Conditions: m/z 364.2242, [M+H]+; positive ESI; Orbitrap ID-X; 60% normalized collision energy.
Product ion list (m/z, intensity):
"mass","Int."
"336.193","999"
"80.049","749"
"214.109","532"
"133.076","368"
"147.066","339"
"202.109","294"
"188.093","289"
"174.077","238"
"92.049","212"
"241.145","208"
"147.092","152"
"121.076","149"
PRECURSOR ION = C20H26N7+
FRAGMENTS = 336.193 C18H22N7+, 214.109 C11H12N5+, 80.049 C5H6N+
FORMULA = C20H25N7
SMILES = c1cc(CN2CCCN(c3ccc4nnc(C5CCC5)n4n3)CC2)ccn1
